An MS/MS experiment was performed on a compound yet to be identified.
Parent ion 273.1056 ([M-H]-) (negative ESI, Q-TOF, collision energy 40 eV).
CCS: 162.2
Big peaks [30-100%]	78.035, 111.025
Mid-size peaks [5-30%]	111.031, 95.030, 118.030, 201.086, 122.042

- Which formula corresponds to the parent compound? C15H15FN2O2
- Structure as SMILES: c1cnccc1CNC(=O)C(C)Oc1ccc(F)cc1
